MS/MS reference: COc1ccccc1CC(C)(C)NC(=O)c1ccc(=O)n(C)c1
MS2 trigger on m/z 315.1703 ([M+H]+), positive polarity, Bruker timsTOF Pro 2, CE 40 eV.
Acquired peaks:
intense (30-100%):
153.0665 [C7H9N2O2+]
moderate (5-30%):
108.0447 [C6H6NO+] 110.0603 [C6H8NO+]
faint (0-5%):
122.0240 [C6H4NO2+] 136.0396 [C7H6NO2+]
CCS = 179.5
